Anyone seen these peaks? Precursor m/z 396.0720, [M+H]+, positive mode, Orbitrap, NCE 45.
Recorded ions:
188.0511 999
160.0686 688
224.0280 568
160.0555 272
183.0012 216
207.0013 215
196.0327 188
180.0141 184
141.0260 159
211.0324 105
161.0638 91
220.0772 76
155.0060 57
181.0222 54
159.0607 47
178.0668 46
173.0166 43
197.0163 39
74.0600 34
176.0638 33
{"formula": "C18H13ClF3N3O2", "smiles": "COC(=O)C1=C(C)NC(c2ncc(F)cc2F)=NC1c1ccc(F)cc1Cl", "name": "Bay 41-4109 racemate"}
